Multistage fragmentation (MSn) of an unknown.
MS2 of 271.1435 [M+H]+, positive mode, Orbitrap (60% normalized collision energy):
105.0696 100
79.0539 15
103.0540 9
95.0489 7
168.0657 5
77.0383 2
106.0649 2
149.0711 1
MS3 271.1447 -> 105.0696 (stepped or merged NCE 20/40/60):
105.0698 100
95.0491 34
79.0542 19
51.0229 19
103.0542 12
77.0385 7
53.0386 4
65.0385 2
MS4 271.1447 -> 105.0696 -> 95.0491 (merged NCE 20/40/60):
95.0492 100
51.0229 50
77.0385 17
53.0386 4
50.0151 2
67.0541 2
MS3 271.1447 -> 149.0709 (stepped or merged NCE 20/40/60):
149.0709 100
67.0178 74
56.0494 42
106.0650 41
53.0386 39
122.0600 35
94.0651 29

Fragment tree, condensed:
C16H19N2O2+ -(C8H10N2O2)-> C8H9+
C16H19N2O2+ -(C8H10O)-> C8H9N2O+
Formula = C16H18N2O2
Smiles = Cc1ccccc1CNC(=O)c1cn(C)c(C)cc1=O
